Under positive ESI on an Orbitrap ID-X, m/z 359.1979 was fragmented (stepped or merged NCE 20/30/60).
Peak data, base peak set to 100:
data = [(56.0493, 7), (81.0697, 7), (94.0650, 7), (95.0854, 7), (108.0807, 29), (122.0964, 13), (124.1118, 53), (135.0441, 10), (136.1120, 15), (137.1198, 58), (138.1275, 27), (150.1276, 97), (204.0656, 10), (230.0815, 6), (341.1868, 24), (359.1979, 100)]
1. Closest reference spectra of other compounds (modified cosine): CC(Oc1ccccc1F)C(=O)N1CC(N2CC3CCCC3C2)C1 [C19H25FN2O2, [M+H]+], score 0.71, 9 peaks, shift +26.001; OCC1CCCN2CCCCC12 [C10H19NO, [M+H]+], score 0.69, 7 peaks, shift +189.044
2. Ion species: [M+H]+
3. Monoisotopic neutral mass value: 358.1893
4. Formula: C20H26N2O4
5. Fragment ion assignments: 150.1276 C10H16N+, 137.1198 C9H15N+, 124.1118 C8H14N+
6. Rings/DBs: 9
7. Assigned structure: C1C(N2CC3CCCC3C2)CN1C(=O)C(C)Oc1ccc2c(c1)OCO2
